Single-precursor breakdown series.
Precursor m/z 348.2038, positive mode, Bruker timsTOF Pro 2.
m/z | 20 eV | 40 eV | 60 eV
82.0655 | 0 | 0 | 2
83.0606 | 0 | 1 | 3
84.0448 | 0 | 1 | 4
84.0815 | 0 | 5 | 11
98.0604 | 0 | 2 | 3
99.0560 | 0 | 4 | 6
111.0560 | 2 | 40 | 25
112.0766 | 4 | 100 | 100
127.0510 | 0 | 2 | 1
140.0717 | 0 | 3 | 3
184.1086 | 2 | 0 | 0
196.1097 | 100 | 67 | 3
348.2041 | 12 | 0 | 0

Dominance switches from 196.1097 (C9H14N3O2+) to 112.0766 (C6H10NO+) across the collision energy range.
Q: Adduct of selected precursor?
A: [M+H]+
Q: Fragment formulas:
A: 196.1097 C9H14N3O2+; 112.0766 C6H10NO+; 111.0560 C5H7N2O+; 84.0815 C5H10N+
Q: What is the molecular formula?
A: C17H25N5O3
Q: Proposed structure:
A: Cc1nnc(C2CN(Cc3noc(C4CCCCC4)n3)CC(C)O2)o1
